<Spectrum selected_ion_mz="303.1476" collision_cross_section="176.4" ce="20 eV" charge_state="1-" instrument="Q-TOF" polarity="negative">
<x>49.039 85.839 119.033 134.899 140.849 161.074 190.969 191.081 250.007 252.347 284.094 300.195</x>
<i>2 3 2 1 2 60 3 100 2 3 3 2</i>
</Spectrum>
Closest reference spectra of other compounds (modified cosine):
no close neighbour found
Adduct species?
[M-H]-
Identify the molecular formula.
C15H20N4O3
Major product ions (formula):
161.074 C9H9N2O-
Any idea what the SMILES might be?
CCn1cc(OC2COCC2NC(=O)c2[nH]ccc2C)cn1
Library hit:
N-[(3S,4S)-4-[(1-ethyl-1H-pyrazol-4-yl)oxy]oxolan-3-yl]-3-methyl-1H-pyrrole-2-carboxamide
